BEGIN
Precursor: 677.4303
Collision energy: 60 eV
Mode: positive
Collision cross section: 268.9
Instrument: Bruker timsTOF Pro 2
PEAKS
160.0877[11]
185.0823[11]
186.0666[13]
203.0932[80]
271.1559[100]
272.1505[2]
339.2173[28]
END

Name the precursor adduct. [2M+H]+
If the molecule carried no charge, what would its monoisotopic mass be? 338.2107
Molecular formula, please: C20H26N4O
SMILES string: Cc1cc(C(=O)N(C2CCCC2)C2CCCC2)ccc1-n1cncn1
